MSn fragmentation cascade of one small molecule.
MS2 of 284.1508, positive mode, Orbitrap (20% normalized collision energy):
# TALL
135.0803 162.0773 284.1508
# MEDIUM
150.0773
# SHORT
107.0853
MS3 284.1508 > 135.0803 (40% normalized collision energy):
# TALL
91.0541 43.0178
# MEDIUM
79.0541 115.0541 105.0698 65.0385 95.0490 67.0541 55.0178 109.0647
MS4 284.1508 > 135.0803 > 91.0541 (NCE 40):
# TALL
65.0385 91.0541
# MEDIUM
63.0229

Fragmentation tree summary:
C15H18N5O+ -(C6H7N5)-> C9H11O+ -(C2H4O)-> C7H7+
ADDUCT: [M+H-H2O]+
FORMULA: C15H19N5O2
SMILES: c12ncn(C)c1ncnc2NCCC(O)c1cc(C)oc1C
